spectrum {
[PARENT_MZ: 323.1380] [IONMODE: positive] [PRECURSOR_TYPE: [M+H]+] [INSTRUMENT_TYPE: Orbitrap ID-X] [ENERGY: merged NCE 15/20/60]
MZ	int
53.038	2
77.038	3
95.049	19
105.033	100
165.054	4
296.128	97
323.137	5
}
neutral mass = 322.1317
precursor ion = C19H19N2O3+
fragments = 296.128 C18H18NO3+, 105.033 C7H5O+, 95.049 C6H7O+
neutral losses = CHN (hydrogen cyanide) to 296.128
diagnostic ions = 105.033 = benzoyl, 77.038 = phenyl
formula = C19H18N2O3
rdbe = 12
groups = amide, methoxy, nitrile, benzene ring
smiles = C1CN(C(=O)c2ccccc2)C(C#N)c2cc(OC)c(OC)cc21
